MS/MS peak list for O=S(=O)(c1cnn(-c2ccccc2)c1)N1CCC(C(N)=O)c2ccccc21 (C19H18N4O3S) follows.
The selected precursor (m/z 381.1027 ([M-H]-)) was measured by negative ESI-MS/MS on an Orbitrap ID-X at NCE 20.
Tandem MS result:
<mz>141.0451 206.0149 207.0224 381.1029</mz>
<rel>79 54 100 70</rel>
<ion>"" "C9H6N2O2S-" "C9H7N2O2S-" "C19H17N4O3S-"</ion>
